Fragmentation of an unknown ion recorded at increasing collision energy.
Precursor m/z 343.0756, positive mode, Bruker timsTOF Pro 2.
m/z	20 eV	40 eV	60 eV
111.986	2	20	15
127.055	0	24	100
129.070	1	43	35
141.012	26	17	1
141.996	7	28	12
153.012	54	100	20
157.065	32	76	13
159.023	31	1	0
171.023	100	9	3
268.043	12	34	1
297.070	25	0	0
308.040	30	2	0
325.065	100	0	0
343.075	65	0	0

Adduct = [M+H]+
Fragments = 325.065 C17H13N2O3S+; 308.040 C17H10NO3S+; 297.070 C16H13N2O2S+; 157.065 C11H9O+; 153.012 C6H5N2OS+; 141.996 C5H4NO2S+; 141.012 C5H5N2OS+; 129.070 C10H9+
Formula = C17H14N2O4S
Smiles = O=C(COc1cccc2ccccc12)NCc1nc(C(=O)O)cs1
Name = 2-{[2-(naphthalen-1-yloxy)acetamido]methyl}-1,3-thiazole-4-carboxylic acid
